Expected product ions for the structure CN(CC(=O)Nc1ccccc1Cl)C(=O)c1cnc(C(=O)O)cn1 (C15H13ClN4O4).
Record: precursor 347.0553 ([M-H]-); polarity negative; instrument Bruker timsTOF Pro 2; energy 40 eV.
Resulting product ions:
- Intense (30-100%): 79.0305 / 126.0111 / 148.0514
- Moderate (5-30%): 90.0355 / 93.0460 / 107.0491 / 122.0716 / 123.0556 / 133.0271 / 135.0427 / 136.0500 / 208.0045
Ion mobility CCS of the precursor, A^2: 183.6
